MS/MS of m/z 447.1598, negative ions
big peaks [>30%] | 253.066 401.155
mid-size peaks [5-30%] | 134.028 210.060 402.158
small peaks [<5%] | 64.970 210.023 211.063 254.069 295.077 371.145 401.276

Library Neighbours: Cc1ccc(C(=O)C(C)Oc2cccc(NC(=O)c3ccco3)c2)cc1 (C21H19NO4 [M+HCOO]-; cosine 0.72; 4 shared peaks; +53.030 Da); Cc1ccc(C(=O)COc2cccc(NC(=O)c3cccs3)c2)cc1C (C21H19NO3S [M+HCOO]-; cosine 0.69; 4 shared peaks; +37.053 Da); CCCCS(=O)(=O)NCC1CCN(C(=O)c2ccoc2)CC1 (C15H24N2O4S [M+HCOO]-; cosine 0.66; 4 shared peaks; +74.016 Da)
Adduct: [M+HCOO]-
Formula: C21H26N2O4S
Neutral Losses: CH2O2 (formic acid from the adduct) to 401.155
Smiles: Cc1ccccc1CC(CO)NC(=O)c1cccc(S(=O)(=O)NCC2CC2)c1
Instrument: Bruker timsTOF Pro 2
Collision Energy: stepped 20/40/60 eV
Ccs: 205.5
